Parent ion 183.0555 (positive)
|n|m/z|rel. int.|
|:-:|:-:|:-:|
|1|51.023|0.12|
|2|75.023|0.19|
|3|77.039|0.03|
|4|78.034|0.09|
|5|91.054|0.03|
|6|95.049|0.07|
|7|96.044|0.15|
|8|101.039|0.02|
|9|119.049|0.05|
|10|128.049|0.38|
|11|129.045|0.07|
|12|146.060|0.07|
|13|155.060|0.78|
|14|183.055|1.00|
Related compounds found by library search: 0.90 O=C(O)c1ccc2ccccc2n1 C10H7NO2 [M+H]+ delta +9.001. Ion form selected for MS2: [M+H]+. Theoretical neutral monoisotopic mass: 182.0480. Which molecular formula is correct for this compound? C11H6N2O. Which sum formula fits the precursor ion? C11H7N2O+. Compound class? Carbonyl compounds. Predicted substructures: ketone, pyridine. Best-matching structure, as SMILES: O=C1c2ncccc2-c2cccnc21. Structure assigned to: 1,8-Diazafluoren-9-one. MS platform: Orbitrap ID-X, MSn scans merged into one pseudo-MS2. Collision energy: merged NCE 20/40/60.
